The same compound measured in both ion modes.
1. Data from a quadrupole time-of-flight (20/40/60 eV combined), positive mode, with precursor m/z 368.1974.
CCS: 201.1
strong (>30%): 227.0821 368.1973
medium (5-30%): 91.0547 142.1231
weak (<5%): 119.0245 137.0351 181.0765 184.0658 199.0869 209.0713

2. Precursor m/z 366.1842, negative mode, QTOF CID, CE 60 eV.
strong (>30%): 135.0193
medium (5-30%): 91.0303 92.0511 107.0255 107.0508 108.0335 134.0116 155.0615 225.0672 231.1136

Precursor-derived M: 367.1901 from 368.1974 as [M+H]+, 367.1915 from 366.1842 as [M-H]-.
{"formula": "C21H25N3O3", "fragments": "from the [M-H]- precursor, 231.1136 C13H15N2O2-, 155.0615 C10H7N2-, 135.0193 C6H3N2O2-, 134.0116 C6H2N2O2-, 91.0303 C5H3N2-", "smiles": "c1(C)ccc(Oc2ccc(NC(=O)N3CCC(C4CCOC4)C3)cn2)cc1"}
